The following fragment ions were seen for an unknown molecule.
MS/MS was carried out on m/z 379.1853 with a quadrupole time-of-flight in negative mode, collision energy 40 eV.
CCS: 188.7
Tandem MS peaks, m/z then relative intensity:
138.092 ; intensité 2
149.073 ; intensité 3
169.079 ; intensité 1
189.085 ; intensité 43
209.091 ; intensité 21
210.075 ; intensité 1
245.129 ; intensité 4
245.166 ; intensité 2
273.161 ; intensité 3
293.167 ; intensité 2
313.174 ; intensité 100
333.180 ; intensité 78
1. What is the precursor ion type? [M+HCOO]-
2. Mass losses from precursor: CH2O2 (formic acid from the adduct) to 333.180
3. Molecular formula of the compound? C16H25F3N2O2
4. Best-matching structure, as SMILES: O=C(NC1C2CCC(C2)C1CO)C1CCN(CC(F)(F)F)CC1
